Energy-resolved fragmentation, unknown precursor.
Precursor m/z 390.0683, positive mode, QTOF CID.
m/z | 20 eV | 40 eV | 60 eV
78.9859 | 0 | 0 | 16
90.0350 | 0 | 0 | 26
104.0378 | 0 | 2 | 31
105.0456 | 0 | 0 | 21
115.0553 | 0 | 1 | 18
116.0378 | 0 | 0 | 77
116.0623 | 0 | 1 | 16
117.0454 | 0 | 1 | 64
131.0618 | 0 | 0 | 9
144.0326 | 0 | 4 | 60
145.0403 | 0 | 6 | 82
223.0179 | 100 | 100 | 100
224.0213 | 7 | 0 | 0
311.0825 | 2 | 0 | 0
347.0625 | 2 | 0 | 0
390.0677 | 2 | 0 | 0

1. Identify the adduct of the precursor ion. [M+H]+
2. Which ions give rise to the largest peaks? 145.0403 C8H5N2O+, 117.0454 C7H5N2+, 116.0623 C9H8+, 116.0378 C7H4N2+, 115.0553 C9H7+, 78.9859 CH3O2S+
3. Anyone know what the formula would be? C18H16ClN3O3S
4. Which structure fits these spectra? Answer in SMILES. CS(=O)(=O)c1nc(C(=O)NC2(c3cccc(Cl)c3)CC2)c2ccccn12
5. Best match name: N-[1-(3-chlorophenyl)cyclopropyl]-3-methanesulfonylimidazo[1,5-a]pyridine-1-carboxamide
